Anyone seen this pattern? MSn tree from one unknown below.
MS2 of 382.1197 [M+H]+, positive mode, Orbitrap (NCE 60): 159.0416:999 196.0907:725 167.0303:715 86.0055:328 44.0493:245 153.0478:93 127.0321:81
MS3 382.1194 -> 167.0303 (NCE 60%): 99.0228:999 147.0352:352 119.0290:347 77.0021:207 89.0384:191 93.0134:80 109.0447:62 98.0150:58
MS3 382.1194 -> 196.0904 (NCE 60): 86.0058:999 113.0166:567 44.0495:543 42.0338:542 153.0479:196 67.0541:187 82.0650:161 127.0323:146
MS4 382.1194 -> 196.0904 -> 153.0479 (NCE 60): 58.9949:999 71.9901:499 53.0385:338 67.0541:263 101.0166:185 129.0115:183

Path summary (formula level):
C18H19F3N3OS+ -(C9H14FN3S)-> C9H5F2O+
C18H19F3N3OS+ -(C9H5F3O)-> C9H14N3S+ -(C2H5N)-> C7H9N2S+
Question: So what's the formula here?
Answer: C18H18F3N3OS
Question: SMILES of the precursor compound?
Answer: O=C(Cc1ccc(C(F)(F)F)cc1)N1CC2CN(c3nccs3)CC2C1
Question: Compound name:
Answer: 1-[5-(1,3-thiazol-2-yl)-octahydropyrrolo[3,4-c]pyrrol-2-yl]-2-[4-(trifluoromethyl)phenyl]ethan-1-one
